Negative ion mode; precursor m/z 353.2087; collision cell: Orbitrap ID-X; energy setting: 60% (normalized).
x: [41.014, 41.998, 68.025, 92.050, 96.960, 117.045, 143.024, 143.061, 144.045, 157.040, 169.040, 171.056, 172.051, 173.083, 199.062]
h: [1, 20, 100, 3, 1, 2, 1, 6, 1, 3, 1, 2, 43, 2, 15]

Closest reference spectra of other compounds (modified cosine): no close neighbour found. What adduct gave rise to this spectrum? [M-H]-. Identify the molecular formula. C19H26N6O. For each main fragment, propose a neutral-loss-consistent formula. 199.062 C10H7N4O-, 143.061 C9H7N2-, 68.025 C2H2N3-, 41.998 CNO-. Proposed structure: O=C(Nc1cccc(Cn2cncn2)c1)N1CCCC(N2CCCC2)C1.
